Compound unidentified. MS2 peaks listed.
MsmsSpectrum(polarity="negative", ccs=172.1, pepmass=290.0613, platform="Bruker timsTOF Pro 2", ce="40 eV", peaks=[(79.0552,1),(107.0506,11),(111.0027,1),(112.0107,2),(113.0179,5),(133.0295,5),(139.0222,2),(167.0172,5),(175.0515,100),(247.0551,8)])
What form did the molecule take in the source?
[M-H]-
Based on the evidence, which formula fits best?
C13H13N3O3S
SMILES:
c1(CC(N)=O)csc(NC(=O)C2CC2c2ccco2)n1
